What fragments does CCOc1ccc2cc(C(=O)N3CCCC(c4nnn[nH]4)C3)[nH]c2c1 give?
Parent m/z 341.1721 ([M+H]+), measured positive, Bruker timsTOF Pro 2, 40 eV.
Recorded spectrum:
105.034[8] | 126.103[2] | 132.046[16] C8H6NO+ | 154.110[6] C6H12N5+ | 160.040[39] C9H6NO2+ | 160.077[14] C10H10NO+ | 180.089[2] C7H10N5O+ | 188.072[100] C11H10NO2+
CCS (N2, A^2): 186.2
